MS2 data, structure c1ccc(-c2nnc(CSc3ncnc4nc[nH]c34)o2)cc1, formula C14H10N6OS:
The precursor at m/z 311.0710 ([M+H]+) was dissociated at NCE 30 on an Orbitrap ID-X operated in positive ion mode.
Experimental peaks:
MZ:103.0538 | y:18
MZ:105.0330 | y:26
MZ:159.0548 | y:10 | annotation:C9H7N2O+
MZ:165.0226 | y:100 | annotation:C6H5N4S+
MZ:190.0179 | y:9
MZ:208.0285 | y:11
MZ:278.0911 | y:54
MZ:311.0711 | y:15 | annotation:C14H11N6OS+
